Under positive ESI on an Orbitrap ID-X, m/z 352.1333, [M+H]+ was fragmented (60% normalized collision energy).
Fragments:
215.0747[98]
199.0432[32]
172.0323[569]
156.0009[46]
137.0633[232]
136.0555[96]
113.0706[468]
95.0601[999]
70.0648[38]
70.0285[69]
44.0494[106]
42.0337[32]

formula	C16H19ClFN5O
groups	aniline nitrogen, urea, benzene ring, piperazine, pyrazole, aryl fluoride, aryl chloride
smiles	[nH]1nc(CNC(=O)N2CCN(c3ccc(F)cc3Cl)CC2)cc1C
